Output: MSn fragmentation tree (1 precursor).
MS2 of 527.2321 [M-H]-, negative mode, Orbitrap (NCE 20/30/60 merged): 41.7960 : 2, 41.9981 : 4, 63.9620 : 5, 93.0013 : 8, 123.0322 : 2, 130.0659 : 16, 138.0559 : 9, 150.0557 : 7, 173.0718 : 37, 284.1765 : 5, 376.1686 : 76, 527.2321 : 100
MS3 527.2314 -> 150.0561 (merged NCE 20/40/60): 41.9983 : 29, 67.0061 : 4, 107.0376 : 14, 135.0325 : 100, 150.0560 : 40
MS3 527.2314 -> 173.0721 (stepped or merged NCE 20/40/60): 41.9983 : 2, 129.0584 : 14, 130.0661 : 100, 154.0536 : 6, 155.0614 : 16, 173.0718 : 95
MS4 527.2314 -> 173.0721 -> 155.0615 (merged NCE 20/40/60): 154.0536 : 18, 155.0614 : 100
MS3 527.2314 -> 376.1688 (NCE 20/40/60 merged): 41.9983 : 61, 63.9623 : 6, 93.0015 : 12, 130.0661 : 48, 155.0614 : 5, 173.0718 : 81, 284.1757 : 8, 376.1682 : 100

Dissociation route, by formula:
C27H35N4O5S- -(C19H27N3O3S)-> C8H8NO2-
C27H35N4O5S- -(C17H26N2O4S)-> C10H9N2O- -(H2O)-> C10H7N2-
C27H35N4O5S- -(C8H9NO2)-> C19H26N3O3S-
Question: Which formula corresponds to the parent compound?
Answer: C27H36N4O5S
Question: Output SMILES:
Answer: CCS(=O)(=O)N1CCC(C(C)n2c(C)c(C(=O)NCc3c(OC)cc(C)[nH]c3=O)c3ccccc32)CC1
